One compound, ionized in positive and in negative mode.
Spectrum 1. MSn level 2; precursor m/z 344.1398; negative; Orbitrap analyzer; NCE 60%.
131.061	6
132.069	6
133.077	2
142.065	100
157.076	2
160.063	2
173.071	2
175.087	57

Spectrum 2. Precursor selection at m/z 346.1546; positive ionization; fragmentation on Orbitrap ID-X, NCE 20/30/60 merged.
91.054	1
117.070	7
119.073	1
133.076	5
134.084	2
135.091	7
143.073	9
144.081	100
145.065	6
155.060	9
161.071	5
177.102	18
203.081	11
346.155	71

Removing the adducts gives 345.1471 from 344.1398 as [M-H]-; 345.1473 from 346.1546 as [M+H]+.
1. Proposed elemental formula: C21H19N3O2
2. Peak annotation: from the [M-H]- precursor, 175.087 C10H11N2O-; 142.065 C10H8N-; 132.069 C8H8N2-; 131.061 C8H7N2-
3. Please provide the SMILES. CC(=O)N1CCc2cc(NC(=O)Nc3cccc4ccccc34)ccc21
4. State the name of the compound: 1-(1-acetyl-2,3-dihydroindol-5-yl)-3-naphthalen-1-ylurea
